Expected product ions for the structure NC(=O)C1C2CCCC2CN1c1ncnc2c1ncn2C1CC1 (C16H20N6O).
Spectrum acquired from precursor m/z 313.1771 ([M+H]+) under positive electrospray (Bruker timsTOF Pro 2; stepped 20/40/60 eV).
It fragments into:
dominant (> 30 %): 268.157 [C15H18N5+],313.179 [C16H21N6O+]
intermediate (5–30 %): 176.094 [C8H10N5+],188.094 [C9H10N5+],226.110 [C12H12N5+],296.152 [C16H18N5O+]
minor (≤ 5 %): 202.109 [C10H12N5+],240.125 [C13H14N5+]
Ion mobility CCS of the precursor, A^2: 172.6
